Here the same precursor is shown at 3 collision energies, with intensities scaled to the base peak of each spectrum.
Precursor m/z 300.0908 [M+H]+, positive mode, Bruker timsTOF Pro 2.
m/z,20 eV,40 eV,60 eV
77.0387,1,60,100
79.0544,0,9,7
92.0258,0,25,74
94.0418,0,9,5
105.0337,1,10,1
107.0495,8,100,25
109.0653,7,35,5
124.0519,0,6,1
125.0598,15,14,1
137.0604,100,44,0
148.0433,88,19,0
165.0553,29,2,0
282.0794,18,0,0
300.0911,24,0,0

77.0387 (C6H5+) becomes the base peak at high energy, while 137.0604 (C8H9O2+) holds that role at low energy.
Question: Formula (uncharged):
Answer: C13H17NO5S
Question: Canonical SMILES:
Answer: COc1cccc(OCC(=O)NC2CCS(=O)(=O)C2)c1
